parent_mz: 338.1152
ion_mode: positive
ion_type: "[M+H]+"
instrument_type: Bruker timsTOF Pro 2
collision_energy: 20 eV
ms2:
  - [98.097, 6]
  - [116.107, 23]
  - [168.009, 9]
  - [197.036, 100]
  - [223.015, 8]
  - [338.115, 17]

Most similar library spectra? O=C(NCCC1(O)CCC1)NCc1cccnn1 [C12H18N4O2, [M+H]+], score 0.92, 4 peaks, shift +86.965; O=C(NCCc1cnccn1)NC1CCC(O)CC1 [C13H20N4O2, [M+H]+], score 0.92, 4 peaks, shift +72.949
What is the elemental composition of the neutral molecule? C13H18F3N3O2S
Write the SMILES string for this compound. O=C(NCCc1nc(C(F)(F)F)cs1)NC1CCCCC1O
What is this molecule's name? 1-(2-hydroxycyclohexyl)-3-{2-[4-(trifluoromethyl)-1,3-thiazol-2-yl]ethyl}urea
